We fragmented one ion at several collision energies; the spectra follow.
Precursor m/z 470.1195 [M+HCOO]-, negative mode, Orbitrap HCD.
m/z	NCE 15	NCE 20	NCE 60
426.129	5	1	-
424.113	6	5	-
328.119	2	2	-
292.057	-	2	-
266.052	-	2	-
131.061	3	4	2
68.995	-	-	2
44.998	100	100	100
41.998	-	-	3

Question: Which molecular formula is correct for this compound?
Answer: C20H14F3N7O
Question: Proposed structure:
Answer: Cc1ccc(-n2nnnc2-c2cnc(-c3ccc(C(N)=O)cc3)nc2C(F)(F)F)cc1
